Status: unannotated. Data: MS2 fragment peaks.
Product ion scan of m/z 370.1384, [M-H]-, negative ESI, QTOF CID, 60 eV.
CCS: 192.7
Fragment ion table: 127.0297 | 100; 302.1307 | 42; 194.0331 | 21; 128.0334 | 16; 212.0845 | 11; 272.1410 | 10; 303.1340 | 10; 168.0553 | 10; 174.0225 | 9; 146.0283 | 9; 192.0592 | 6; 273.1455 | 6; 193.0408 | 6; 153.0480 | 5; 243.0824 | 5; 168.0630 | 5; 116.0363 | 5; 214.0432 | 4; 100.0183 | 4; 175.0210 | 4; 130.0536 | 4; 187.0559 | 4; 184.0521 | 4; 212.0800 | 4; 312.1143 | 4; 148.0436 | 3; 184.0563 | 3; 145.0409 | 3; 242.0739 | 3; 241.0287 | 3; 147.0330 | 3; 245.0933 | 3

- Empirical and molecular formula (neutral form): C17H20F3N3O3
- SMILES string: CC(C)(O)C1CCCN1C(=O)c1ccc2c(c1)[nH]c(=O)n2CC(F)(F)F
